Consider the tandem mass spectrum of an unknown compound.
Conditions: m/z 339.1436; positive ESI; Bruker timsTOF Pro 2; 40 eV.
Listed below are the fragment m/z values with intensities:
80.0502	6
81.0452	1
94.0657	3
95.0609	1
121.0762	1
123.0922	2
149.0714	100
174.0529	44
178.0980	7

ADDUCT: [M+H]+
FORMULA: C16H17F3N4O
SMILES: Cn1nc(C(=O)NCCc2cc(C(F)(F)F)ccn2)cc1C1CC1
